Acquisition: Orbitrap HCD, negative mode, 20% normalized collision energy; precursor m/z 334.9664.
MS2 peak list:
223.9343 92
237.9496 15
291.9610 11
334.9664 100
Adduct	[M-H]-
Formula	C13H9BrN2O4
Groups	imide, benzene ring, aryl bromide
Smiles	O=C1CCC(N2C(=O)c3ccc(Br)cc3C2=O)C(=O)N1
